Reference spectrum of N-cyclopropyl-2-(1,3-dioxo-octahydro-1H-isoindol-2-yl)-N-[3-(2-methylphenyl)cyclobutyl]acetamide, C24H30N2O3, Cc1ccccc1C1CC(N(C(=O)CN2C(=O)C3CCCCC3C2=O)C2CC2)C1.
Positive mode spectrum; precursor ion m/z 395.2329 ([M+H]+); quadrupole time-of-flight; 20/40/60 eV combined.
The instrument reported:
peak 105.0706 0.41 | peak 117.0707 0.22 | peak 130.0785 0.31 | peak 145.1021 1.00 | peak 166.0870 0.43 | peak 202.1596 0.30 | peak 251.1394 0.16 | peak 395.2336 0.44
Collision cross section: 201.9
